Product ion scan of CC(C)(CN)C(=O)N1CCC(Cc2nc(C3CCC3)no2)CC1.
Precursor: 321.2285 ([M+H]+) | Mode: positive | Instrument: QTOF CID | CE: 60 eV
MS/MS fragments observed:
# Minor, 0-5%
67.0423 / 79.0546 / 81.0704 / 95.0240 / 98.0972 / 126.0914
# Moderate, 5-30%
72.0812 / 80.0496 / 83.0493
# Major, 30-100%
82.0655
CCS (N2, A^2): 180.5
